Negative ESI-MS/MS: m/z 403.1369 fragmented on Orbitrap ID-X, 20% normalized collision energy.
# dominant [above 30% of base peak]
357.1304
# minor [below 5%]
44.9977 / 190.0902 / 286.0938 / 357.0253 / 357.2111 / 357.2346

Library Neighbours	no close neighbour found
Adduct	[M+HCOO]-
Formula	C16H26N2O3S2
Precursor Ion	C17H27N2O5S2-
Groups	amide; sulfonamide; thiophene; long alkyl chain
Smiles	CC(=O)NCCc1ccc(S(=O)(=O)NC2CCCCCCC2)s1
